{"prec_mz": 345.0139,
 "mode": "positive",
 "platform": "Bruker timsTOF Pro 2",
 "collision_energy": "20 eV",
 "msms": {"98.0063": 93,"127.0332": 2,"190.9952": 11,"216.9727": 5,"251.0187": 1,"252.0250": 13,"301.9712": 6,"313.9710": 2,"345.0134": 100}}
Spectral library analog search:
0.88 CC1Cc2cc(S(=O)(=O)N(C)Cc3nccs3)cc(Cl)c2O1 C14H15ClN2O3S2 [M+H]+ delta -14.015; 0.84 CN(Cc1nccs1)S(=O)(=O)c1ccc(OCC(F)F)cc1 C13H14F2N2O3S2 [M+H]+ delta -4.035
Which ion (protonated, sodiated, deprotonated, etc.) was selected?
[M+H]+
Mass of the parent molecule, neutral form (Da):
344.0056
Which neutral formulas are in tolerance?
C13H13ClN2O3S2 (+2.9 ppm), C11H9FN4O4S2 (+4.9 ppm), C10H5FN4O9 (+7.5 ppm); 141 CHNOPSFCl formulas within 10 ppm
Formula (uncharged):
C13H13ClN2O3S2
Which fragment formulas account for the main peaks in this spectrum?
301.9712 C11H9ClNO3S2+; 216.9727 C8H6ClO3S+; 98.0063 C4H4NS+
Mass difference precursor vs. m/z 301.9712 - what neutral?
C2H5N
Write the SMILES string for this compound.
CN(Cc1nccs1)S(=O)(=O)c1cc(Cl)cc2c1OCC2
